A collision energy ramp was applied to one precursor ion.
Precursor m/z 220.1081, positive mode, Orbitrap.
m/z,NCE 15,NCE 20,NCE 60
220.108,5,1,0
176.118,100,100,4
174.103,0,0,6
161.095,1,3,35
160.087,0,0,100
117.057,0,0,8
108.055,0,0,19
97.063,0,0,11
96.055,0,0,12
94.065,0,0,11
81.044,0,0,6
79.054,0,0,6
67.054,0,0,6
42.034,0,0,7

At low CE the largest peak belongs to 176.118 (C10H14N3+); by high CE, 160.087 (C9H10N3+) is largest.
Adduct	[M+H]+
Formula	C11H13N3O2
Smiles	c1(-n2c(C)cc(C(=O)O)c2C)ccn(C)n1
